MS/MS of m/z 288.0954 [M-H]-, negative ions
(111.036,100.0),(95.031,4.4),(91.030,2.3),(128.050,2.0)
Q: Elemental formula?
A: C15H13F2N3O
Q: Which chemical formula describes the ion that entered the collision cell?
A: C15H12F2N3O-
Q: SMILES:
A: c1cncc(F)c1NC(=O)NC1CC1c1ccccc1F
Q: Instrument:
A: Bruker timsTOF Pro 2
Q: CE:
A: 40 eV
Q: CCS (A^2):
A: 166.2
